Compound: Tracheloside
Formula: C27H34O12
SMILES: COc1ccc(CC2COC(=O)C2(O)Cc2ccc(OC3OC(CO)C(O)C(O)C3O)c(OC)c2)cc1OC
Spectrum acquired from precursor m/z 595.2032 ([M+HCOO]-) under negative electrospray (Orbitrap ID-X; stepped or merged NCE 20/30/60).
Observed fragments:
mz,intensity
44.9976,31
99.0080,50
122.0365,7
136.0520,9
193.0856,14
207.0500,4
387.1446,100
